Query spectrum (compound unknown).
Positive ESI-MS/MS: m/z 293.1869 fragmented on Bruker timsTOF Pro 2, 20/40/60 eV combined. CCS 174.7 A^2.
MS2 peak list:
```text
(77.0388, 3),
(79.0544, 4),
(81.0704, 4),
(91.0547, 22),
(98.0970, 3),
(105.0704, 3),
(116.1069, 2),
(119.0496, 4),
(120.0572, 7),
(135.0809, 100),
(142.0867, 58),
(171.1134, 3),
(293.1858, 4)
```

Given [M+H]+, one obtains M = 293.1869 - 1.0073 = 292.1796 Da.
Formula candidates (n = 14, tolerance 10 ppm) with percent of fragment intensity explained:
C16H24N2O3 +3.2 ppm, 100%
C10H25N6O2P +6.7 ppm, 38%
C9H21FN8O2 +8.5 ppm, 38%
The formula C16H24N2O3 best accounts for the observed fragments, at +3.2 ppm and RDBE 6.
The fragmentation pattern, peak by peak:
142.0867 C7H12NO2+, loss of C9H13NO
135.0809 C9H11O+, loss of C7H14N2O2
120.0572 C8H8O+, loss of C8H17N2O2
91.0547 C7H7+, loss of C9H18N2O3; benzyl/tropylium
79.0544 C6H7+, loss of C10H18N2O3
Substructures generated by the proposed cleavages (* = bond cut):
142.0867 *C(=O)N1CC(C)C(CO)C1
135.0809 *Cc1ccc(OC)c(C)c1
120.0572 *c1ccc(OC)c(C)c1
91.0547 *c1ccc(*)c(C)c1
Best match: C(NC(=O)N1CC(C)C(CO)C1)c1ccc(OC)c(C)c1 [C16H24N2O3]
